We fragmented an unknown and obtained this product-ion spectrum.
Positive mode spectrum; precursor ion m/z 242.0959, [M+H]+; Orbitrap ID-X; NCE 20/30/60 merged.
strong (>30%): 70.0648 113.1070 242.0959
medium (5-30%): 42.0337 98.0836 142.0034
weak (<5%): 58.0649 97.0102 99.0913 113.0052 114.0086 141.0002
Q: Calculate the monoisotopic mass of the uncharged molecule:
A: 241.0885
Q: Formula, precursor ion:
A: C10H16N3O2S+
Q: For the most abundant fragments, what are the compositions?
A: 113.1070 C6H13N2+; 98.0836 C5H10N2+; 70.0648 C4H8N+; 42.0337 C2H4N+
Q: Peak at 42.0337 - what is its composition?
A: C2H4N+
Q: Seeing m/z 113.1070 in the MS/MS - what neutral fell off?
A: C4H3NO2S
Q: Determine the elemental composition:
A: C10H15N3O2S
Q: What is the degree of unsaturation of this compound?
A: 5
Q: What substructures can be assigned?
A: carboxylic acid, tertiary amine, piperazine, thiazole
Q: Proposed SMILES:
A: CN1CCN(Cc2nc(C(=O)O)cs2)CC1
